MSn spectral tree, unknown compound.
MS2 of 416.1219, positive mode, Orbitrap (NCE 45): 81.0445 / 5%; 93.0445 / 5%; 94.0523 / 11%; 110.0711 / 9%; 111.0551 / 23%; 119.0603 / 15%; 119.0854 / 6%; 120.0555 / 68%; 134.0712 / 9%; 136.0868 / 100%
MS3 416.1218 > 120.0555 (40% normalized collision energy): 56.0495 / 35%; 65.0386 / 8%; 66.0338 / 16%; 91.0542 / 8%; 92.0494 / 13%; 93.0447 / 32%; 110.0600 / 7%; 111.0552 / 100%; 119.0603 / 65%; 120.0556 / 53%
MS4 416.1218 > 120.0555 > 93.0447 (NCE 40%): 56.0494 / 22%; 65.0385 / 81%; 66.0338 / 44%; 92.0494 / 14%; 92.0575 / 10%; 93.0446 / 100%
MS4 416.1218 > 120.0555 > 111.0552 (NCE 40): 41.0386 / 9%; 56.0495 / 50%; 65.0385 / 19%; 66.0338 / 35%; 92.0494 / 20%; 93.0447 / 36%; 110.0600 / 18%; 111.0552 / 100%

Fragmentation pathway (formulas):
C21H17F3N3O3+ -(C15H11F3O3)-> C6H6N3+ -(CHN)-> C5H5N2+
- Ion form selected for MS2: [M+H]+
- What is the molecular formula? C21H16F3N3O3
- What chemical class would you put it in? Organoheterocyclic compounds / Benzoxazepines
- Molecular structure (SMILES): O=C1c2cc(-c3ccc(OC(F)(F)F)cc3)ccc2OCCN1Cc1ncccn1
- Name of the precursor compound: Eleclazine
